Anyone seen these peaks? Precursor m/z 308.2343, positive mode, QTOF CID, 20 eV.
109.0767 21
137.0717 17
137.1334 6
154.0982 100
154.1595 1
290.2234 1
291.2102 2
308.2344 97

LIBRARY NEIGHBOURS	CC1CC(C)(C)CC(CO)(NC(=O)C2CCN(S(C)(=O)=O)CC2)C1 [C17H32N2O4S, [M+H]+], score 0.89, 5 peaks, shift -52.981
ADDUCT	[M+H]+
NEUTRAL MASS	307.2260
FORMULA	C17H29N3O2
RDBE	5
GROUPS	amide, alcohol, pyrazole
SMILES	Cc1n[nH]c(C)c1CC(=O)NC1(CO)CC(C)CC(C)(C)C1
